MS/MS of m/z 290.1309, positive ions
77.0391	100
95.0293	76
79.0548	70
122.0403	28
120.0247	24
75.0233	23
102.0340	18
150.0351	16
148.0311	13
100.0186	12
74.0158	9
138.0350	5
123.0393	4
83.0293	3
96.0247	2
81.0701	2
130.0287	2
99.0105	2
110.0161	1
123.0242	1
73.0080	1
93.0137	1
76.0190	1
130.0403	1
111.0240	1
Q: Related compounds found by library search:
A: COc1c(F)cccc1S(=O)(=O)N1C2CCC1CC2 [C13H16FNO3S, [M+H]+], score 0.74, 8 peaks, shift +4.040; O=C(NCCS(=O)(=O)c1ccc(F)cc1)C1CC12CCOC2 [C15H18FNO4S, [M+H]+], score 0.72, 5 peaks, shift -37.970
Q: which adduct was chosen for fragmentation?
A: [M+H]+
Q: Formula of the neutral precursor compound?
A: C15H16FN3O2
Q: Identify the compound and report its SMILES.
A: NC1CC(C(=O)NCc2noc3ccc(F)cc23)C2CC12
Q: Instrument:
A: Bruker timsTOF Pro 2
Q: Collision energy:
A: 60 eV
